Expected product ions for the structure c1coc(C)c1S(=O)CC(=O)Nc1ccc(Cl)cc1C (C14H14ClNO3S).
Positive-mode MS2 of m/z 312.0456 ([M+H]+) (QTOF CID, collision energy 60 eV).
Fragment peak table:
tall (30-100%) at m/z 140.027 [C7H7ClN+].
medium (5-30%) at m/z 77.039 [C6H5+]	104.051 [C7H6N+]	105.058 [C7H7N+]	106.066 [C7H8N+]	113.016 [C6H6Cl+]	125.016 [C7H6Cl+]	136.022.
